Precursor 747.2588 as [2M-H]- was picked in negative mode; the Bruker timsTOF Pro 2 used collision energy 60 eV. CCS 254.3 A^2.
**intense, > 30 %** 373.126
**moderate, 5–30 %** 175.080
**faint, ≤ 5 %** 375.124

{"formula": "C16H26N2O4S2", "fragments": "373.126 C16H25N2O4S2-; 175.080 C8H15O2S-", "rdbe": "5", "groups": "sulfonamide; benzene ring", "smiles": "C1CCCCC1(C)CS(=O)(=O)NCc1cccc(S(=O)(=O)NC)c1"}
